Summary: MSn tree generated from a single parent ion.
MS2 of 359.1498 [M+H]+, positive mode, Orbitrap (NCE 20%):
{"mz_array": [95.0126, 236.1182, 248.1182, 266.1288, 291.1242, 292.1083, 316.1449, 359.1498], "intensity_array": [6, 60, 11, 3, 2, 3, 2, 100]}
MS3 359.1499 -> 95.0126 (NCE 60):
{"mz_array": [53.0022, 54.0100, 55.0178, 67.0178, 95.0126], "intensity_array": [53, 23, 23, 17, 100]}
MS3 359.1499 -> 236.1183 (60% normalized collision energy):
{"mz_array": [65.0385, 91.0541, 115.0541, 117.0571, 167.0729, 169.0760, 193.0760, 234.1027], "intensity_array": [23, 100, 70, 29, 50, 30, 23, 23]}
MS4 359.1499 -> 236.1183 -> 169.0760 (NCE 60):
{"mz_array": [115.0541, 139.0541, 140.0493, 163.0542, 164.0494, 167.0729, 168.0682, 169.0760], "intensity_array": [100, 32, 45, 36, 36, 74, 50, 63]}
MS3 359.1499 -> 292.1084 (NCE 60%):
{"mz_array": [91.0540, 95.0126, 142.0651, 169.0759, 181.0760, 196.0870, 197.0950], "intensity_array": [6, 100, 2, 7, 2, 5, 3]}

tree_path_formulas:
C21H19N4O2+ -(C16H16N4)-> C5H3O2+
C21H19N4O2+ -(C6H5NO2)-> C15H14N3+ -(C4H5N)-> C11H9N2+
C21H19N4O2+ -(C4H5N)-> C17H14N3O2+
{"formula": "C21H18N4O2", "smiles": "Cc1ccccc1-n1nc2c(c1-n1cccc1)CN(C(=O)c1ccco1)C2"}
